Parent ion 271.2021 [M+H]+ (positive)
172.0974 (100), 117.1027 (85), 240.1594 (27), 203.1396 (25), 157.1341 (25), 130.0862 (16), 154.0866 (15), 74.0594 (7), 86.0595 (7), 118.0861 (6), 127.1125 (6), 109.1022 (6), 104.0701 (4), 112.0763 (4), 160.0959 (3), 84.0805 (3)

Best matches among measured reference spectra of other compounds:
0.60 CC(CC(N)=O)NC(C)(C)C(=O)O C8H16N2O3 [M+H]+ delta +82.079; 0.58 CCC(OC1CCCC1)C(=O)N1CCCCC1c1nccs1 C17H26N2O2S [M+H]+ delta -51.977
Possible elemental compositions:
C14H26N2O3 (+1.8 ppm), C12H23FN6 (-7.4 ppm), C7H23FN8O2 (+7.5 ppm), C14H26F4 (-8.3 ppm)
What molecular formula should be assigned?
C14H26N2O3
Neutral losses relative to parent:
CH5N (methylamine) to 240.1594
Proposed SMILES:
CCC(OC1CCCC1)C(=O)N(C)CCC(=O)NC
MS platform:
Bruker timsTOF Pro 2
Which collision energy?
20 eV
CCS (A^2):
164.2
